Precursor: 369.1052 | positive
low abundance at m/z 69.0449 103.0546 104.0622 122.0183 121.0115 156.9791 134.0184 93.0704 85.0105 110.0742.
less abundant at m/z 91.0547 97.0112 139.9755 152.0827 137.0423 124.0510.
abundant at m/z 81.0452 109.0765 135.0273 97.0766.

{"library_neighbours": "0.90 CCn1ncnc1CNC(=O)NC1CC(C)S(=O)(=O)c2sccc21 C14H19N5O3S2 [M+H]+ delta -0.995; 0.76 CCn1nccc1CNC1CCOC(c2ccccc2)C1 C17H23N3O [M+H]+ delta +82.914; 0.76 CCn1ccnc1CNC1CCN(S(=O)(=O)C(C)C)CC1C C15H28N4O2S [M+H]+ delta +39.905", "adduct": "[M+H]+", "candidate_formulas": "C15H20N4O3S2 (+0.7 ppm), C10H21FO13 (+3.5 ppm), C14H25Cl2F3OS (+6.5 ppm), C11H21F4N2O3PS (+8.9 ppm), C12H21F4O6P (-8.9 ppm); 142 CHNOPSFCl formulas within 10 ppm", "formula": "C15H20N4O3S2", "groups": "sulfone; urea; thiophene; pyrazole", "smiles": "CCn1cc(CNC(=O)NC2CC(C)S(=O)(=O)c3sccc32)cn1", "instrument": "Bruker timsTOF Pro 2", "collision_energy": "60 eV", "ccs": "180.6"}
